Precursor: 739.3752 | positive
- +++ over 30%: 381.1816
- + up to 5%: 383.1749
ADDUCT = [2M+Na]+
NEUTRAL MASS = 358.1926
FORMULA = C17H30N2O4S
RDBE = 4
INSTRUMENT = Bruker timsTOF Pro 2
COLLISION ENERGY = 60 eV
CCS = 263.0
